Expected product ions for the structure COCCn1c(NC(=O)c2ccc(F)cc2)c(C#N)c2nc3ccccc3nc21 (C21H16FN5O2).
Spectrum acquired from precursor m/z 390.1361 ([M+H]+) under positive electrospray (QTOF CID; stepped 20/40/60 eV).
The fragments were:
small, <5%: 75.0237, 237.0784, 269.1038 [C14H13N4O2+] | medium, 5-30%: 95.0303 [C6H4F+], 105.0342, 373.1305 | large, >30%: 123.0251 [C7H4FO+], 390.1371 [C21H17FN5O2+]
CCS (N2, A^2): 195.1
